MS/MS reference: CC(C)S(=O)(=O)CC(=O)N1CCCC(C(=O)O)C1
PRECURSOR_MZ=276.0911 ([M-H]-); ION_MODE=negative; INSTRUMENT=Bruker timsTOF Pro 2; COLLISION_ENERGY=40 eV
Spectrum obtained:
{"peak_mz": [147.012, 128.072, 103.958],
 "int": [59, 100, 25],
 "ann": ["C5H7O3S-", "C6H10NO2-", "C2O3S-"]}
